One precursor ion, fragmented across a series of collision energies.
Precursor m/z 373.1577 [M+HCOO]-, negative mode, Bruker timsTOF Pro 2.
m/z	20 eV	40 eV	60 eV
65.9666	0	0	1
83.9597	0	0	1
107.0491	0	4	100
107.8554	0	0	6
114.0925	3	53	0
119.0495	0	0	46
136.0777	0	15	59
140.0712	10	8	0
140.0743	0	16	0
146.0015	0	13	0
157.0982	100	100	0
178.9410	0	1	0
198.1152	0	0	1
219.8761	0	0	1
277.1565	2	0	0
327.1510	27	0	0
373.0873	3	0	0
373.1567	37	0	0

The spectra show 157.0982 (C7H13N2O2-) as the strongest signal at low energy, with 107.0491 (C7H7O-) taking its place at high energy.
1. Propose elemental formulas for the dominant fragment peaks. 327.1510 C16H21F2N2O3-, 157.0982 C7H13N2O2-, 119.0495 C8H7O-, 114.0925 C6H12NO-, 107.0491 C7H7O-
2. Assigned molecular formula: C16H22F2N2O3
3. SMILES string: O=C(NCCc1ccccc1OC(F)F)NC1CCCCC1O
4. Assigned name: 1-{2-[2-(difluoromethoxy)phenyl]ethyl}-3-(2-hydroxycyclohexyl)urea
